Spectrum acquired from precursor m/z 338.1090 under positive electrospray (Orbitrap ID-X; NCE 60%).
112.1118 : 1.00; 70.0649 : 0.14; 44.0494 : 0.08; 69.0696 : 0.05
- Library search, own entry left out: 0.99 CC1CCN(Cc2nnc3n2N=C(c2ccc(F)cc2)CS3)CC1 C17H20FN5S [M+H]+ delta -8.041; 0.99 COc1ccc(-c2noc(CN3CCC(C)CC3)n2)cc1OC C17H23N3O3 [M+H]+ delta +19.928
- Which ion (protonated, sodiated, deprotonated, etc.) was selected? [M+H]+
- Which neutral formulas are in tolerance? C8H22Cl2FN7S (-0.4 ppm), C16H20ClN3OS (+0.5 ppm), C9H19F3N3O5P (+0.8 ppm), C14H13F6N3 (+1.1 ppm), C8H15F4N5O5 (+2.3 ppm); 36 CHNOPSFCl formulas within 5 ppm
- What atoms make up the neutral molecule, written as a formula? C16H20ClN3OS
- Which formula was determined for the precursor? C16H21ClN3OS+
- What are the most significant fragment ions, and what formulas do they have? 112.1118 C7H14N+, 70.0649 C4H8N+, 69.0696 C5H9+, 44.0494 C2H6N+
- 2D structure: CC1CCN(Cc2nnc(SCc3ccc(Cl)cc3)o2)CC1
- What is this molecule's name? 4-chlorobenzyl 5-[(4-methyl-1-piperidinyl)methyl]-1,3,4-oxadiazol-2-yl sulfide
